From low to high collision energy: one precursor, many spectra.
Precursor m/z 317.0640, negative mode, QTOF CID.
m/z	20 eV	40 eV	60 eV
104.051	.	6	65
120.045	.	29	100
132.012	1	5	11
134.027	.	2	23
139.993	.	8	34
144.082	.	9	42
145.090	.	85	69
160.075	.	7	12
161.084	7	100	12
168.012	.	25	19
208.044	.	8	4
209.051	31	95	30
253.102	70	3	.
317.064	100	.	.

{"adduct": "[M-H]-", "fragments": "209.051 C10H11NO2S-, 168.012 C7H6NO2S-, 139.993 C6H4O2S-, 134.027 C4H8NO2S-, 132.012 C4H6NO2S-", "formula": "C12H18N2O4S2", "smiles": "CN(C)S(=O)(=O)c1ccc(S(=O)(=O)NCC2CC2)cc1"}
